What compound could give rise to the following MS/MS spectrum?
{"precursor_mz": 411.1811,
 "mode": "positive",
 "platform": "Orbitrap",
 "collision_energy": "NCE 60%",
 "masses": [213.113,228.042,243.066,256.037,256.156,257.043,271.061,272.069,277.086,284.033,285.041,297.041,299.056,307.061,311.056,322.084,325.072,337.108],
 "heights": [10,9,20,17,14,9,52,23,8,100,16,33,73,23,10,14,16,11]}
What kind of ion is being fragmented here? [M+H-H2O]+
What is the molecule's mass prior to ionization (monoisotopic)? 428.1835
Q: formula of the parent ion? C24H27O6+
Which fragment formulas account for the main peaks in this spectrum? 299.056 C16H11O6+; 284.033 C15H8O6+; 271.061 C15H11O5+
Annotate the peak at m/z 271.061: C15H11O5+
If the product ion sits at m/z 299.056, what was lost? C8H16
Deduce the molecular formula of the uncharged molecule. C24H28O7
Rings/DBs: 11
Which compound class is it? 1-benzopyrans
Predicted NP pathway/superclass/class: Shikimates and Phenylpropanoids / Xanthones / Plant xanthones
Which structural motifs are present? phenol; alcohol; methoxy; benzene ring; prenyl
Resolved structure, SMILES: OC(C)(C)CCc1c(OC)c(O)cc2oc3cc(O)c(CC=C(C)C)c(O)c3c(=O)c12
What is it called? Garcinone d
Producer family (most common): Clusiaceae
